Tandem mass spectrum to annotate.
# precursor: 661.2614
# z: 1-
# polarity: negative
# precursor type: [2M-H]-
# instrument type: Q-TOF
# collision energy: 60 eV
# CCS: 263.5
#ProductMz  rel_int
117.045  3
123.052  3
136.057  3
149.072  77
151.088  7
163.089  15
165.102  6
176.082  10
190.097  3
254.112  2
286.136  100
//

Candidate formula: C17H18FN3O3. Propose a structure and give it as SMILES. COCc1ncc2c(n1)CCN(C(C(=O)O)c1ccc(F)cc1)C2. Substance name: 2-(4-fluorophenyl)-2-[2-(methoxymethyl)-5H,6H,7H,8H-pyrido[4,3-d]pyrimidin-6-yl]acetic acid.
